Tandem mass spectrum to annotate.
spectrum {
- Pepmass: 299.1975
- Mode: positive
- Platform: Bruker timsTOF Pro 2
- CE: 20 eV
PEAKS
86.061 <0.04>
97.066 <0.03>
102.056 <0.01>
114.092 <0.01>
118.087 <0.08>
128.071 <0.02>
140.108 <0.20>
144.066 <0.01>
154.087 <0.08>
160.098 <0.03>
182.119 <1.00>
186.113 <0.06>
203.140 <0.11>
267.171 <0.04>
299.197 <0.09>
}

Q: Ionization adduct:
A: [M+H]+
Q: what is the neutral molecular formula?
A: C15H26N2O4
Q: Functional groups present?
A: ester, amide, methoxy
Q: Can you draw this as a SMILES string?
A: COC(=O)CC(C)NC(=O)CC(C)NC(=O)C1CCCC1
